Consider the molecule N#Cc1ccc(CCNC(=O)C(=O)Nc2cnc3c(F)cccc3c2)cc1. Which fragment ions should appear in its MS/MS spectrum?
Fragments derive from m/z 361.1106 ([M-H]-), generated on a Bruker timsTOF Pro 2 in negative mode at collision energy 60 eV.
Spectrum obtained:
mz_values = [161.052, 134.041, 114.034, 116.050, 159.036]
intensity_values = [100, 52, 6, 4, 4]
Collision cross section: 194.3
